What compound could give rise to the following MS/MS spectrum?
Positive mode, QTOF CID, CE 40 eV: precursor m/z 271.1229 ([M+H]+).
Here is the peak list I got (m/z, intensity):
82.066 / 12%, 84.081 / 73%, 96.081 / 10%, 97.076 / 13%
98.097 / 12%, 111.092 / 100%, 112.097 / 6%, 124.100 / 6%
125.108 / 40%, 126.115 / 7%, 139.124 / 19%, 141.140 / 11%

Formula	C11H18N4O2S
Smiles	CC1CN(C2CC2)CCN1S(=O)(=O)c1ncc[nH]1
